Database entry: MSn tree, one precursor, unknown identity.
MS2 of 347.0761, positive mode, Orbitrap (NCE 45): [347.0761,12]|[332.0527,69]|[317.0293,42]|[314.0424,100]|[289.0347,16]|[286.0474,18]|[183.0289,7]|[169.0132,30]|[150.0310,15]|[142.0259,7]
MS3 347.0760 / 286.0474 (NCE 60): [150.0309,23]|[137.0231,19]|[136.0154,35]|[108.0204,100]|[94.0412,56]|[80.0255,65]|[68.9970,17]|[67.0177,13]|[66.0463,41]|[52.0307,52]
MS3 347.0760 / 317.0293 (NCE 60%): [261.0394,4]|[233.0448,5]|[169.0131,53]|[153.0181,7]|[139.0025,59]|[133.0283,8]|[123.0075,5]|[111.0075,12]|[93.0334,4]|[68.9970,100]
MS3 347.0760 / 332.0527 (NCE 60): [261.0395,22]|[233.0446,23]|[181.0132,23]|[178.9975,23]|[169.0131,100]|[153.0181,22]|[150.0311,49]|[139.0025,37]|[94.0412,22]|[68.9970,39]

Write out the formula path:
C17H15O8+, minus C2H5O2 gives C15H10O6+
C17H15O8+, minus C2H6 gives C15H9O8+
C17H15O8+, minus CH3 gives C16H12O8+
{"adduct": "[M+H]+", "formula": "C17H14O8", "class": "Phenylpropanoids and polyketides > Flavonoids", "smiles": "c1(-c2c(O)ccc(O)c2OC)cc(=O)c2c(O)cc(O)c(OC)c2o1", "name": "Ganhuangenin"}
